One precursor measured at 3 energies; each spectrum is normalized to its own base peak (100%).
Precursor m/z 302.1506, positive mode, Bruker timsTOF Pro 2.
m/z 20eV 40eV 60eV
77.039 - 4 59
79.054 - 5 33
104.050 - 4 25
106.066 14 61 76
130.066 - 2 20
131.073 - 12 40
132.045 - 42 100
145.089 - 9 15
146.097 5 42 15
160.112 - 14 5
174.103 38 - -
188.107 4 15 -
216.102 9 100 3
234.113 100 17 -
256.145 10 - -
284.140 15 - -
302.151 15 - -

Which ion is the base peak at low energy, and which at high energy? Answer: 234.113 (C13H16NO3+) and 132.045 (C8H6NO+), respectively.
Adduct	[M+H]+
Fragments	284.140 C16H18N3O2+; 234.113 C13H16NO3+; 216.102 C13H14NO2+; 188.107 C12H14NO+; 174.103 C10H12N3+; 160.112 C11H14N+; 146.097 C10H12N+; 145.089 C10H11N+
Formula	C16H19N3O3
Smiles	CC(C)(CC(=O)Nc1cccc(Cn2cccn2)c1)C(=O)O
